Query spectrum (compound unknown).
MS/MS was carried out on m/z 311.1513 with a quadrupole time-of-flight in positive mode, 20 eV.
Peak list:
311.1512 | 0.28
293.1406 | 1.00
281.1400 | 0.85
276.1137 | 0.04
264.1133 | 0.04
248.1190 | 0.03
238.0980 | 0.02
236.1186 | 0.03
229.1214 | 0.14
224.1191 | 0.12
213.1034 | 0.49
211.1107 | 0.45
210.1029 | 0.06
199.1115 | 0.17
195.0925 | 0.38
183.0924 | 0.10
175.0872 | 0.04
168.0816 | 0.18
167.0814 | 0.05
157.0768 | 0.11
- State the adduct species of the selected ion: [M+H]+
- Formula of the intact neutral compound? C17H18N4O2
- Detected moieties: secondary amine, benzene ring, pyrazole
- Which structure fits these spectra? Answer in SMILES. c1ccc(-n2nccc2C2OCCC2NCc2cocn2)cc1
- Name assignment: (2S,3S)-N-[(1,3-oxazol-4-yl)methyl]-2-(1-phenyl-1H-pyrazol-5-yl)oxolan-3-amine
